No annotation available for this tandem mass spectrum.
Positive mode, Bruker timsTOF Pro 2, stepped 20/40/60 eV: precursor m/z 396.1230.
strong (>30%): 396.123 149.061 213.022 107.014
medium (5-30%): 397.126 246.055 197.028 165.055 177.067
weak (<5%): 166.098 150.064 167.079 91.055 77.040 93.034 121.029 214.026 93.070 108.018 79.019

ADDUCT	[M+H]+
FORMULA	C17H21N3O6S
SMILES	Cc1noc(C2CCC(CNS(=O)(=O)c3ccc4c(c3)OCCCO4)O2)n1
